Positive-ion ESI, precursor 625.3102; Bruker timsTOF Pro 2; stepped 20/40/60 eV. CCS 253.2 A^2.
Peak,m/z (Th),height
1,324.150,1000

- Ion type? [2M+Na]+
- Suggest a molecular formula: C14H21F2N3O2
- Unsaturation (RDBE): 5
